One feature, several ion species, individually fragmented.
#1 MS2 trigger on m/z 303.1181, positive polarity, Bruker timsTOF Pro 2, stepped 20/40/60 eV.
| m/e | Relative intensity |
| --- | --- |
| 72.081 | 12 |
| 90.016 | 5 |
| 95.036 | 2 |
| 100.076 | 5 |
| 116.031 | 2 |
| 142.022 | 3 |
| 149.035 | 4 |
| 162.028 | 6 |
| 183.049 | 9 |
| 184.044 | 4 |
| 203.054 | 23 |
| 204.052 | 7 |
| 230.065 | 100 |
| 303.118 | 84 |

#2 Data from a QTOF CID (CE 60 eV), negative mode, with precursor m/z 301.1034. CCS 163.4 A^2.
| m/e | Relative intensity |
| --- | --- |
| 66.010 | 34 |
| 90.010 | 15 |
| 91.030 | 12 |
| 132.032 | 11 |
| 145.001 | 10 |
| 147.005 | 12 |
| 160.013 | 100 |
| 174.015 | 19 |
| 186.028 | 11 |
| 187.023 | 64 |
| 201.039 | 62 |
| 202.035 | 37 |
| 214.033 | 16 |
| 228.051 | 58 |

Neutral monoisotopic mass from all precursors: 302.1108 from 303.1181 as [M+H]+, 302.1107 from 301.1034 as [M-H]-.
Anyone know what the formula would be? C11H13F3N6O. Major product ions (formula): from the [M+H]+ precursor, 230.065 C8H7F3N5+; 100.076 C5H10NO+; 72.081 C4H10N+. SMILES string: c1nc2nc(C(F)(F)F)cc(NC(C)C(=O)N(C)C)n2n1.
